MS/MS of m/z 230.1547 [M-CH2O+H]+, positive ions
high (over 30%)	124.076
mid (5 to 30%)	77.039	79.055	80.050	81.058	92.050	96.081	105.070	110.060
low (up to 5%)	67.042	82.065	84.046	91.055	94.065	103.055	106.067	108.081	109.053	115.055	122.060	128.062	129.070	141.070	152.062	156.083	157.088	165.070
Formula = C16H21NO2
Fragments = 124.076 C7H10NO+; 110.060 C6H8NO+; 80.050 C5H6N+; 79.055 C6H7+; 77.039 C6H5+
Smiles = O=C(O)C1CCN(CC2CCCc3ccccc32)C1
Name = 1-[(1,2,3,4-tetrahydronaphthalen-1-yl)methyl]pyrrolidine-3-carboxylic acid
Instrument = Bruker timsTOF Pro 2
Collision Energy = 60 eV
Ccs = 155.6
